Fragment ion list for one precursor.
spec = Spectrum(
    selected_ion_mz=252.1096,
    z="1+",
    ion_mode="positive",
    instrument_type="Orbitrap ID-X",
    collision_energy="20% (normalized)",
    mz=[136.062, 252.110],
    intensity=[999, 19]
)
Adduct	[M+H]+
Precursor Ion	C10H14N5O3+
Fragments	136.062 C5H6N5+
Diagnostic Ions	136.062 = protonated adenine
Formula	C10H13N5O3
Np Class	Carbohydrates / Nucleosides / Purine nucleos(t)ides
Groups	alcohol; imidazole; pyrimidine
Smiles	Nc1ncnc2c1ncn2C1OC(CO)CC1O
Name	Cordycepin
Main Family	Cordycipitaceae
